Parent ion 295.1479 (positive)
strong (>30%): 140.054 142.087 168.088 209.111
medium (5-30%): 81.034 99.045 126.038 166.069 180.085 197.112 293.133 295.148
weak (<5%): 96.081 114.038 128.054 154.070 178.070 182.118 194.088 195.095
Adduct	[M+H]+
Neutral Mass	294.1402
Formula	C15H22N2O2S
Precursor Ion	C15H23N2O2S+
Fragments	209.111 C11H17N2S+; 142.087 C7H12NO2+; 140.054 C7H10NS+
Groups	carboxylic acid, tertiary amine, piperidine, thiazole
Smiles	N1(CC2(C(=O)O)CC2)CCCC(c2nc(C)c(C)s2)C1
Instrument	Bruker timsTOF Pro 2
Collision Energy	40 eV
Ccs	165.1
